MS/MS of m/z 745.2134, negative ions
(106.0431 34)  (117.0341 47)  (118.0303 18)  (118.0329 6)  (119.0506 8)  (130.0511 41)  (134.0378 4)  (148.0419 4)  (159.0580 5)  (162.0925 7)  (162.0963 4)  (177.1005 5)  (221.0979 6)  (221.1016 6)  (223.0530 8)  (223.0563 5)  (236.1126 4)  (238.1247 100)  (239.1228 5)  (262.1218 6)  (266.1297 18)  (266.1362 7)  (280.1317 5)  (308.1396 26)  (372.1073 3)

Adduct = [2M-H]-
Formula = C18H19N3O4S
Groups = amide; sulfonamide; benzene ring
Smiles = CC(=O)Nc1cccc(C(C)NS(=O)(=O)Cc2noc3ccccc23)c1
Instrument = Bruker timsTOF Pro 2
Collision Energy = 60 eV
Ccs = 251.6
